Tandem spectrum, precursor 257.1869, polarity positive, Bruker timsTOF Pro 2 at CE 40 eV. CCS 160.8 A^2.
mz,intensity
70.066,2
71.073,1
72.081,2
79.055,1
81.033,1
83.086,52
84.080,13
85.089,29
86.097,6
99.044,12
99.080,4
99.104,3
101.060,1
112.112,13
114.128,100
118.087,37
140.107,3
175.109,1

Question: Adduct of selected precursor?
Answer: [M+H]+
Question: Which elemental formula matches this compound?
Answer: C13H24N2O3
Question: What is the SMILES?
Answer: CC(N(C)C(=O)NCC1COCCO1)C1(C)CC1
